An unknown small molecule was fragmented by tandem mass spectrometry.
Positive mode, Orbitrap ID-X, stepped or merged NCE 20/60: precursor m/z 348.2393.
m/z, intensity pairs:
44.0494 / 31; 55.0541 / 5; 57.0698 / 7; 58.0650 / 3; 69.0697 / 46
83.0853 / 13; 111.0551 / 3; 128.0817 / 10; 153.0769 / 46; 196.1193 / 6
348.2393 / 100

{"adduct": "[M+H]+", "formula": "C18H29N5O2", "smiles": "CN(Cc1nnc2n1CCN(C)C2=O)C(=O)CC1CCC(C)(C)CC1"}
